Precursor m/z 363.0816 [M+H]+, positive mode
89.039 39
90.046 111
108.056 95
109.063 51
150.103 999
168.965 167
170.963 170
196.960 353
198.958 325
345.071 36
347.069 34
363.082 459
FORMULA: C16H19BrN4O
FRAGMENTS: 345.071 C16H18BrN4+; 196.960 C8H6BrO+; 168.965 C7H6Br+; 150.103 C8H12N3+; 108.056 C5H6N3+; 90.046 C7H6+; 89.039 C7H5+
GROUPS: amide, benzene ring, aryl bromide
SMILES: Cc1cccc(Br)c1C(=O)NCCc1nnc2n1CCCC2
INSTRUMENT: Bruker timsTOF Pro 2
COLLISION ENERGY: 20/40/60 eV combined
CCS: 174.1
